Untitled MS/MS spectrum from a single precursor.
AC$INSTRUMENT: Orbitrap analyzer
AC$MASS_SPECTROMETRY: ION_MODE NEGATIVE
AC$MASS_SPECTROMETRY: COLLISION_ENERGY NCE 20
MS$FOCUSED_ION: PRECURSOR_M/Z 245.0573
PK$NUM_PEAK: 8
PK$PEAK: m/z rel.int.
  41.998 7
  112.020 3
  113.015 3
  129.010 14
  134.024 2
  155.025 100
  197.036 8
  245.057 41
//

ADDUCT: [M-H]-
FORMULA: C9H11FN2O5
GROUPS: alcohol; pyrimidine; aryl fluoride
SMILES: OCC1OC(n2cc(F)c(=O)[nH]c2=O)CC1O
NAME: floxuridine
